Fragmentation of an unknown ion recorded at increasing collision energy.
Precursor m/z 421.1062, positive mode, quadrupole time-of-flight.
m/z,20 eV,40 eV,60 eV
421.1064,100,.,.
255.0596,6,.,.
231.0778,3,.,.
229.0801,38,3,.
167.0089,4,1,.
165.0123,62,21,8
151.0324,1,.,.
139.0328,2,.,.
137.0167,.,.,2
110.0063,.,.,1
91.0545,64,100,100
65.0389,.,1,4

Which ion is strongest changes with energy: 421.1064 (C18H16F3N6OS+) at the low end, 91.0545 (C7H7+) at the high end.
Precursor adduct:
[M+H]+
Can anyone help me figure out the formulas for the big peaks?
165.0123 C7H5N2OS+, 91.0545 C7H7+
Molecular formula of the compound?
C18H15F3N6OS
Propose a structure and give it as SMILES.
Cc1nn(Cc2ccccc2)c2sc(C(=O)NCc3nc(C(F)(F)F)n[nH]3)cc12
